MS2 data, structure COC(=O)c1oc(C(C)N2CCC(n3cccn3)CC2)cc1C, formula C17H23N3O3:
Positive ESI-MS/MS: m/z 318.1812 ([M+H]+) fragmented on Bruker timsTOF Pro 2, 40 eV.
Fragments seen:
peak_mz = { 167.0709, 152.1185, 139.0758, 107.0494, 84.0809, 79.0542, 77.0386 };
height = { 100, 2, 9, 48, 7, 9, 12 };
Ion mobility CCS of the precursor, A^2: 173.2
